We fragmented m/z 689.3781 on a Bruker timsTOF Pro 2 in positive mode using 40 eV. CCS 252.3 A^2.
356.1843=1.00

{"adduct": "[2M+Na]+", "formula": "C19H27NO4", "precursor_ion": "C38H54N2NaO8+", "fragments": "356.1843 C19H27NNaO4+"}
